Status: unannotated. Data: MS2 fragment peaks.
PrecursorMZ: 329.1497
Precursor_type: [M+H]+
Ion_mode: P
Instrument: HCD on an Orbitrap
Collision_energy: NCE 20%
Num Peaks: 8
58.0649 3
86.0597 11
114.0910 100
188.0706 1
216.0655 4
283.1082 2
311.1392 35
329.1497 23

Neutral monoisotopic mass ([M+H]+): 329.1497 - 1.0073 = 328.1424 Da
There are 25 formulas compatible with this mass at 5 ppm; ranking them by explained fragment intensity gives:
C9H22FN6O4P 0.0 ppm, 100%
C18H20N2O4 +0.4 ppm, 100%
C10H22ClFN6O3 -0.5 ppm, 99%
Parsimony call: C18H20N2O4 (+0.4 ppm, RDBE 10) beats C9H22FN6O4P, which covers the fragments equally but needs more heteroatom kinds.
Annotated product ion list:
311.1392 C18H19N2O3+, loss of water (H2O)
216.0655 C12H10NO3+, loss of C6H11NO
114.0910 C6H12NO+, loss of C12H9NO3
86.0597 C4H8NO+, loss of C14H13NO3
Fragmentation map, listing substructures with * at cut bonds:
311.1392 *CCC1COCCN1C(=O)c1cc(Oc2ccccc2)ccn1
114.0910 *CCC1COCCN1*
86.0597 *C1COCCN1*
The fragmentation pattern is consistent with O=C(c1cc(Oc2ccccc2)ccn1)N1CCOCC1CCO, formula C18H20N2O4.
